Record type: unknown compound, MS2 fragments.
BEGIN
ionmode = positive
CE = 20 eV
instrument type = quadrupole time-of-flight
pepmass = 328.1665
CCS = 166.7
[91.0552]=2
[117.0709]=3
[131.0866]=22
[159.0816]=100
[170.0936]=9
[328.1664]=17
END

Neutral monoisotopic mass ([M+H]+): 328.1665 - 1.0073 = 327.1592 Da
Neutral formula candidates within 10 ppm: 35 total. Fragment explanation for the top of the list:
C15H22FN3O4 -0.6 ppm, 100%
C11H21N9OS +0.8 ppm, 100%
C16H26NO4P -2.2 ppm, 100%
C18H21N3O3 +2.8 ppm, 100%
Tied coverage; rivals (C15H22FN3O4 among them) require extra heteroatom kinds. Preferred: C18H21N3O3, +2.8 ppm, RDBE 10.
Here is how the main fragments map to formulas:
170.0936 C7H12N3O2+, loss of C11H10O
159.0816 C11H11O+, loss of C7H11N3O2
131.0866 C10H11+, loss of C8H11N3O3
Everything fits 4-(1-benzylcyclopropanecarbonyl)-2-(5-methyl-1,3,4-oxadiazol-2-yl)morpholine, C18H21N3O3, SMILES Cc1nnc(C2CN(C(=O)C3(Cc4ccccc4)CC3)CCO2)o1.
